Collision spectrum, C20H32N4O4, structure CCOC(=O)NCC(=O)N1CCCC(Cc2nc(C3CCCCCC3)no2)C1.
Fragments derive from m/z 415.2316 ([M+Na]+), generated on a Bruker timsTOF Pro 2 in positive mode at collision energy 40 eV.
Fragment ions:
big peaks (over 30%): 119.0866, 273.0964 [C11H14N4NaO3+], 319.1399 [C15H19N4O4+]
mid-size peaks (5 to 30%): 91.0532, 277.1153, 415.2323 [C20H32N4NaO4+]
small peaks (up to 5%): 277.1277 [C11H18N4NaO3+]
